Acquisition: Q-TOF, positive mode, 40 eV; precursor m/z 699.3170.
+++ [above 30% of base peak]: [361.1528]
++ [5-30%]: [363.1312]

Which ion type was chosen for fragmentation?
[2M+Na]+
Mass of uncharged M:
338.1630
Which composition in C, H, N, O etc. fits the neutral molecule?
C20H22N2O3
Q: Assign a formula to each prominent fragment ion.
361.1528 C20H22N2NaO3+
